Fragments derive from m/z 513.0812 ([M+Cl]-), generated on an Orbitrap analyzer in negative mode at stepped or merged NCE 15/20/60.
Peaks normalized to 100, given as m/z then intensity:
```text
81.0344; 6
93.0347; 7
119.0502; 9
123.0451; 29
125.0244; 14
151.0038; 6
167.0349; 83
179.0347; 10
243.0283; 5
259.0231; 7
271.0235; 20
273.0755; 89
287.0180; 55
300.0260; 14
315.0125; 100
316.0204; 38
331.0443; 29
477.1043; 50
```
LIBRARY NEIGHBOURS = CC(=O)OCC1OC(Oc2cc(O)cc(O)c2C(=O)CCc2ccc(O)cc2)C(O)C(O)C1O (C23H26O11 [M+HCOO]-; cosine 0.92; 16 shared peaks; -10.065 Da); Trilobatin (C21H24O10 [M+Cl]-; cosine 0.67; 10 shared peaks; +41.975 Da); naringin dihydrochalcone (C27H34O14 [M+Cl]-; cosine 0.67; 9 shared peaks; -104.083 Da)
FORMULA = C22H22O12
FRAGMENTS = 477.1043 C22H21O12-, 167.0349 C8H7O4-, 123.0451 C7H7O2-
NEUTRAL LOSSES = ClH (hydrogen chloride) to 477.1043
DIAGNOSTIC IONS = 151.0038 = flavonoid A-ring RDA ion (1,3A-)
NAME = Mearnsitrin
SMILES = COc1c(O)cc(-c2oc3cc(O)cc(O)c3c(=O)c2OC2OC(C)C(O)C(O)C2O)cc1O
REPORTED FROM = Syzygium samarangense, Acacia silvestris, Acacia mearnsii and others
